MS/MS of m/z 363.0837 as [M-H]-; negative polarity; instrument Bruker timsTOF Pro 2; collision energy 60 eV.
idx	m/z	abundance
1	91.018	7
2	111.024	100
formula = C17H17FN2O4S
fragments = 91.018 C6H3O-
smiles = Cc1nc(COc2ccc(F)cc2)sc1C(=O)N1CCCC1C(=O)O
